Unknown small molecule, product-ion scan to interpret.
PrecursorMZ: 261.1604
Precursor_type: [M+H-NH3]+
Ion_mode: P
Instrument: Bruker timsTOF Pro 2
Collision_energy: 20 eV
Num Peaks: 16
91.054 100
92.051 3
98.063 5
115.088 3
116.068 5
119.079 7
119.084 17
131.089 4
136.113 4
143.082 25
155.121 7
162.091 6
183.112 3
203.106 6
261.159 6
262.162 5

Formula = C15H23N3O2
Smiles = CC(CNC(=O)C(NC(N)=O)C(C)C)c1ccccc1
